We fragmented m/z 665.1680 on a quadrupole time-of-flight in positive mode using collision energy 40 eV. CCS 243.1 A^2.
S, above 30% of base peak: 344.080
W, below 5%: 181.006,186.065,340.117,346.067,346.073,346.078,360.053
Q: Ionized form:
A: [2M+Na]+
Q: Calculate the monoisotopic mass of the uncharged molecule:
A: 321.0896
Q: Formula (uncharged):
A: C13H15N5O3S
Q: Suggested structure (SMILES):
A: Cc1occc1-c1nnc(SCC(=O)N2CCNC2=O)n1C
Q: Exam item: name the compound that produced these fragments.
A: 1-(2-{[4-methyl-5-(2-methylfuran-3-yl)-4H-1,2,4-triazol-3-yl]sulfanyl}acetyl)imidazolidin-2-one
